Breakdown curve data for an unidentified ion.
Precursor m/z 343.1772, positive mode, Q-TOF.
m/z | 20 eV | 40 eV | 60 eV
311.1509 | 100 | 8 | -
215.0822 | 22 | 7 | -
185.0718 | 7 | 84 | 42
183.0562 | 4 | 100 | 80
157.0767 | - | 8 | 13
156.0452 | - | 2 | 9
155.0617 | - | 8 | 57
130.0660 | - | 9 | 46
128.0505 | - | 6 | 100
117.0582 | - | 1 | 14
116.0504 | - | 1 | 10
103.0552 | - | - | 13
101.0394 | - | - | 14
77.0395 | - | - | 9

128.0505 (C9H6N+) becomes the base peak at high energy, while 311.1509 (C17H19N4O2+) holds that role at low energy.
{"adduct": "[M+H]+", "fragments": "311.1509 C17H19N4O2+, 215.0822 C12H11N2O2+, 185.0718 C11H9N2O+, 183.0562 C11H7N2O+, 157.0767 C10H9N2+, 155.0617 C10H7N2+, 128.0505 C9H6N+", "formula": "C18H22N4O3", "smiles": "COCc1c(C(=O)N2CC(C)C(C(N)=O)C2)cnn1-c1ccccc1"}
